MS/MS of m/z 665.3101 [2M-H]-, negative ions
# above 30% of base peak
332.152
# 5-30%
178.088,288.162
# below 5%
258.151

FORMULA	C18H23NO5
FRAGMENTS	332.152 C18H22NO5-; 288.162 C17H22NO3-; 178.088 C10H12NO2-
SMILES	O1CCC2(C(=O)O)CN(C(=O)c3cc(C)c(OC)c(C)c3)CC2C1
INSTRUMENT	Bruker timsTOF Pro 2
COLLISION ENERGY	stepped 20/40/60 eV
CCS	246.2
